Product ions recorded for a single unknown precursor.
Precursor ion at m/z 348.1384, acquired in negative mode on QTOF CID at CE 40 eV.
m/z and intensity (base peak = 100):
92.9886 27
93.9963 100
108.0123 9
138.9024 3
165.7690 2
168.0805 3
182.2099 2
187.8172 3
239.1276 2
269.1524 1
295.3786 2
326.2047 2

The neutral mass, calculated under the [M-H]- assumption, is 348.1384 + 1.0073 = 349.1457 Da.
60 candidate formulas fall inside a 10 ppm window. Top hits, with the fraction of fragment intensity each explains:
C15H25FNO5P +0.7 ppm, 91%
C17H23N3O3S -1.0 ppm, 91%
C18H24NO4P +4.0 ppm, 91%
C17H20FN3O4 +5.4 ppm, 91%
NOTE: C17H23N3O3S and C18H24NO4P tie on coverage -> reporting C17H23N3O3S (-1.0 ppm, RDBE 8)
Interpreting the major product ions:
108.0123 C2H6NO2S-, loss of C15H16N2O
93.9963 CH4NO2S-, loss of C16H18N2O
92.9886 CH3NO2S-, loss of C16H19N2O
Rough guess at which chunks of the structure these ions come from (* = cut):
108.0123 *CS(=O)(=O)NC
93.9963 *S(=O)(=O)NC
92.9886 *S(=O)(=O)NC
Compound: N-[2-(methylsulfamoyl)ethyl]-3-phenyl-8-azabicyclo[3.2.1]oct-2-ene-8-carboxamide. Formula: C17H23N3O3S. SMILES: CNS(=O)(=O)CCNC(=O)N1C2C=C(c3ccccc3)CC1CC2.
